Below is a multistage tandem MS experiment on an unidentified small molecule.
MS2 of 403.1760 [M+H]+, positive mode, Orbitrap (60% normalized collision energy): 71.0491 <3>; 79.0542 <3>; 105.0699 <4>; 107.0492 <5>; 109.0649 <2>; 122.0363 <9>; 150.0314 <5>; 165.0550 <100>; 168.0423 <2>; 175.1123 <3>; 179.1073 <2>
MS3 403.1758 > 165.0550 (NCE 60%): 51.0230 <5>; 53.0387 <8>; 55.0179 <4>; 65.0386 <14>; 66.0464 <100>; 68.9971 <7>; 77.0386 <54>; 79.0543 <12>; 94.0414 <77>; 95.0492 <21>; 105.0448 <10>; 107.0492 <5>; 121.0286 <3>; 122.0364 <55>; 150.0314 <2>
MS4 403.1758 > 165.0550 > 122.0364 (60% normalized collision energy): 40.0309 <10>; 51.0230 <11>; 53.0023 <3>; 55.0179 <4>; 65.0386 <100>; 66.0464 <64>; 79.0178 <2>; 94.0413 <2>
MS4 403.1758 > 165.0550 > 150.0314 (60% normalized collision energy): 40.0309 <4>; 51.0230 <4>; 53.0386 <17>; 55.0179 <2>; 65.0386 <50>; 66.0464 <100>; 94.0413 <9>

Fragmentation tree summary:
C22H27O7+ -(C13H18O4)-> C9H9O3+ -(C2H3O)-> C7H6O2+
C22H27O7+ -(C13H18O4)-> C9H9O3+ -(CH3)-> C8H6O3+
Formula	C22H26O7
Class	Organoheterocyclic compounds > Azaphilones
Smiles	CCCC1=CC2=C(CO1)C(=O)C(C)(O)C(OC(=O)c1c(C)cc(OC)cc1O)C2
